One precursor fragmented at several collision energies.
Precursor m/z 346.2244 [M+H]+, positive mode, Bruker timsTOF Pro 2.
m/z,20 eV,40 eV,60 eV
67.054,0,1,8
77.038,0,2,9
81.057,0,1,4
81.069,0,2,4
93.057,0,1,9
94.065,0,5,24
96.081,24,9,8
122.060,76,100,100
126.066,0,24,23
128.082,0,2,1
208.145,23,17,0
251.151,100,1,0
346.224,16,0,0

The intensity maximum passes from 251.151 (C12H19N4O2+) at low energy to 122.060 (C7H8NO+) at high energy.
Formula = C18H27N5O2
Smiles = Cc1ccn(C)c1C(=O)NC1CCCCC1Cc1nn(C)c(=O)n1C
